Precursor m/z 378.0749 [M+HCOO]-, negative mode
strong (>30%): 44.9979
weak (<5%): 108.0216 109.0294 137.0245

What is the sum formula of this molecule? C17H16ClNO4. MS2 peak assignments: 137.0245 C7H5O3-, 109.0294 C6H5O2-, 44.9979 CHO2-. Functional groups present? amide, benzene ring, aryl chloride. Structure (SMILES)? O=C(Cc1ccc(Cl)cc1)NCCOc1ccc2c(c1)OCO2. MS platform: Orbitrap ID-X. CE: 60% (normalized).
